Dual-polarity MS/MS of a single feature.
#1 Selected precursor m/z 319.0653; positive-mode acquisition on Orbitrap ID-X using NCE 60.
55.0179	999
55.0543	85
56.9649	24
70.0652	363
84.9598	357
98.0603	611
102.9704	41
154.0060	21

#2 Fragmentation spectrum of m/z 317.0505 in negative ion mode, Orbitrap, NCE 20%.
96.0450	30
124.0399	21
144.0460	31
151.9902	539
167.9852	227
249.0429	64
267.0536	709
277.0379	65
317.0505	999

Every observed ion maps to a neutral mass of 318.0580 from 319.0653 as [M+H]+, 318.0578 from 317.0505 as [M-H]-.
Question: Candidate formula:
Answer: C13H13ClF2N2O3
Question: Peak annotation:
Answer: from the [M-H]- precursor, 277.0379 C13H10ClN2O3-; 267.0536 C12H12ClN2O3-; 249.0429 C12H10ClN2O2-; 167.9852 C7H3ClNO2-; 151.9902 C7H3ClNO-
Question: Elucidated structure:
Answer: O=C1CCCC(C(=O)Nc2ccc(Cl)cc2OC(F)F)N1
